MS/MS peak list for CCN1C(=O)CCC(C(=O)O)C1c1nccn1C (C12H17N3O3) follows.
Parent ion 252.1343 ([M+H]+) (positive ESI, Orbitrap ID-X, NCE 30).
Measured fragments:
207.0764 100 <C10H11N2O3+>,
83.0601 56 <C4H7N2+>,
163.0864 32 <C9H11N2O+>,
189.0657 24 <C10H9N2O2+>,
234.1236 21 <C12H16N3O2+>,
170.0811 14 <C8H12NO3+>,
179.0815 12 <C9H11N2O2+>,
161.0708 11 <C9H9N2O+>,
98.0599 11 <C5H8NO+>,
165.0658 8 <C8H9N2O2+>,
135.0915 7 <C8H11N2+>,
206.1287 7 <C11H16N3O+>,
84.0806 6 <C5H10N+>,
252.1340 5 <C12H18N3O3+>,
121.0759 3 <C7H9N2+>,
208.1443 3 <C11H18N3O+>,
123.0237 3,
133.0760 3 <C8H9N2+>
